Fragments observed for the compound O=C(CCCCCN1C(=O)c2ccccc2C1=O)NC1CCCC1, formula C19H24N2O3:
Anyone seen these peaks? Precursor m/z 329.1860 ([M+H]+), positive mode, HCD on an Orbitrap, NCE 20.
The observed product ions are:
> 86.0961 100 = C5H12N+
> 329.1851 66 = C19H25N2O3+
> 244.0965 16 = C14H14NO3+
> 97.0645 6 = C6H9O+
> 226.0862 4 = C14H12NO2+
> 148.0390 3 = C8H6NO2+
> 160.0393 2 = C9H6NO2+
